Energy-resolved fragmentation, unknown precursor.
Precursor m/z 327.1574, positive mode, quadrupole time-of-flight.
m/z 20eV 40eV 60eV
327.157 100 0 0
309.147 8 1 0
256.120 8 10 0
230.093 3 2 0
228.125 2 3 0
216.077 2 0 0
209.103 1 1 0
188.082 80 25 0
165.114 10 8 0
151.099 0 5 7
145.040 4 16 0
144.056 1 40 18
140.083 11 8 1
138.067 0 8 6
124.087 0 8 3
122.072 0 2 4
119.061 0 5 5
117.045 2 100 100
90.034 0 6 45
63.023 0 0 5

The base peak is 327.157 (C16H19N6O2+) when the collision energy is low and 117.045 (C7H5N2+) when it is high.
What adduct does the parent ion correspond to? [M+H]+
Peak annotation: 256.120 C13H14N5O+, 188.082 C10H10N3O+, 145.040 C8H5N2O+, 144.056 C8H6N3+, 140.083 C6H10N3O+, 117.045 C7H5N2+, 90.034 C6H4N+
State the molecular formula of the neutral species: C16H18N6O2
Resolved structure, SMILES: CCc1n[nH]c(C2CN(C(=O)c3ccc(C#N)c(C)n3)CCO2)n1
Identity: 6-[2-(3-ethyl-1H-1,2,4-triazol-5-yl)morpholine-4-carbonyl]-2-methylpyridine-3-carbonitrile
